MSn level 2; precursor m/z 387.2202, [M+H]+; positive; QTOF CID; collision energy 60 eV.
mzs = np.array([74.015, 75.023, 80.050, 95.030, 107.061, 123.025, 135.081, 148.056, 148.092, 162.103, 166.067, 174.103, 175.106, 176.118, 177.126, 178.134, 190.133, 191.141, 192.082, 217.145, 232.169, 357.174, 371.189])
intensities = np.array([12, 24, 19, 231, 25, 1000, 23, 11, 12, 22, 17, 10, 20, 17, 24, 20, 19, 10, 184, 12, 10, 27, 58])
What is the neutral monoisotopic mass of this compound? 386.2118
Write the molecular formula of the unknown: C21H27FN4O2
Determine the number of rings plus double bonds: 10
In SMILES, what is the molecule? COCc1cc(N2CCN(C(=O)c3ccc(F)cc3)CC2)nc(C(C)(C)C)n1
What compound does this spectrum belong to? 2-tert-butyl-4-[4-(4-fluorobenzoyl)piperazin-1-yl]-6-(methoxymethyl)pyrimidine
